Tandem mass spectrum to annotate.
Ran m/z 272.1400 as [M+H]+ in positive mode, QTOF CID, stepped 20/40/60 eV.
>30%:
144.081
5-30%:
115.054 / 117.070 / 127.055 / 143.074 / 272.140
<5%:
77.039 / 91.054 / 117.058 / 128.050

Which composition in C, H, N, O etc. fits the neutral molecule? C15H17N3O2. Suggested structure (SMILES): CCC1NC(=O)N(CCc2cc3ccccc3[nH]2)C1=O.
